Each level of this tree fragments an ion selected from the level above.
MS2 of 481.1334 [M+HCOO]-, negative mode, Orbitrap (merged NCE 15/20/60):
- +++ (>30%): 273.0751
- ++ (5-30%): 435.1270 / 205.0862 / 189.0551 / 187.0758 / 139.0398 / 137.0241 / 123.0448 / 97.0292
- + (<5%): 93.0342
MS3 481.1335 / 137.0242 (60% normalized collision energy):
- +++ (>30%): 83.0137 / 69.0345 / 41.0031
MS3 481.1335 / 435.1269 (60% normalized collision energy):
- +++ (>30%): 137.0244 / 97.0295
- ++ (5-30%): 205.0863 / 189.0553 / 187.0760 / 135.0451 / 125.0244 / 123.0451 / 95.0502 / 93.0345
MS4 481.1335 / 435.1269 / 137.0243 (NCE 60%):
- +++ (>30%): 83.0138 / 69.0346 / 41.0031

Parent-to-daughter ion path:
C22H25O12-, minus C15H20O9 gives C7H5O3-
C22H25O12-, minus CH2O2 gives C21H23O10-, minus C14H18O7 gives C7H5O3-
Based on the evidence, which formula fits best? C21H24O10. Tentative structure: OCC1OC(Oc2cc(O)c3c(c2)OC(c2ccc(O)cc2)C(O)C3)C(O)C(O)C1O. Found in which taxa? Wisteria floribunda.
